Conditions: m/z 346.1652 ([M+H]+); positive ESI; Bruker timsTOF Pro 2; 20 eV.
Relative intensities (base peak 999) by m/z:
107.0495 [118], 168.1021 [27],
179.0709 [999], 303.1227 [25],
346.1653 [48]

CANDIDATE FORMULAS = C10H25FN5O5P (+0.5 ppm), C19H23NO5 (+0.9 ppm), C9H21F2N7O5 (+2.0 ppm), C12H21ClFN9 (-3.8 ppm), C20H24FNOS (+4.8 ppm); 50 CHNOPSFCl formulas within 10 ppm
FORMULA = C19H23NO5
FRAGMENTS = 179.0709 C10H11O3+, 107.0495 C7H7O+
DIAGNOSTIC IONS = 107.0495 = hydroxybenzyl
RDBE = 9
SMILES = Cc1ccc(C2COCCN2Cc2ccc(OC(C)C(=O)O)cc2)o1
